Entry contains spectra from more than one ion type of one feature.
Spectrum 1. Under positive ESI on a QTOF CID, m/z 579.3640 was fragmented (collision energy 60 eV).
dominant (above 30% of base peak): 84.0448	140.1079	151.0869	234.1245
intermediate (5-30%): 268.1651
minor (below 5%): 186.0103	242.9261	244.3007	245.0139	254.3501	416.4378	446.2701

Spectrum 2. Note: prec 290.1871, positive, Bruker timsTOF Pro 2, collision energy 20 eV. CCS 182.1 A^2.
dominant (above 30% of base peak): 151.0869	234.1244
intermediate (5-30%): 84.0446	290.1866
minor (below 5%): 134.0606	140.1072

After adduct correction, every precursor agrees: 289.1784 from 579.3640 as [2M+H]+; 289.1798 from 290.1871 as [M+H]+.
1. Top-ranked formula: C16H23N3O2
2. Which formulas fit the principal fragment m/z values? from the [2M+H]+ precursor, 234.1245 C12H16N3O2+; 151.0869 C8H11N2O+; 140.1079 C8H14NO+; 84.0448 C4H6NO+
3. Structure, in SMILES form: CC(C)(C)N1CC(NC(=O)c2cncc(CC)c2)CC1=O
